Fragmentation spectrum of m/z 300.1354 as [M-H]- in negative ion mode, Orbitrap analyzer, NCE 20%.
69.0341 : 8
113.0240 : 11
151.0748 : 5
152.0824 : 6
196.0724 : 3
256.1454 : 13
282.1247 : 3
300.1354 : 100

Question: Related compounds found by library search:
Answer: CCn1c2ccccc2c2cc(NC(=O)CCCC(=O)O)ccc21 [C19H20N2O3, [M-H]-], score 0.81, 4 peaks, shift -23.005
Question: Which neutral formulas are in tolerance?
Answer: C16H19N3O3 (+0.1 ppm), C14H21F2N3S (+0.8 ppm), C13H20FN3O4 (-3.7 ppm), C11H19F4N3O2 (+4.4 ppm); 14 CHNOPSFCl formulas within 5 ppm
Question: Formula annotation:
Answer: C16H19N3O3
Question: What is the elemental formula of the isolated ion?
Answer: C16H18N3O3-
Question: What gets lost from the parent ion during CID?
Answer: CO2 (carbon dioxide) to 256.1454
Question: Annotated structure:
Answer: Cc1ccccc1Cn1ccc(NC(=O)CCCC(=O)O)n1
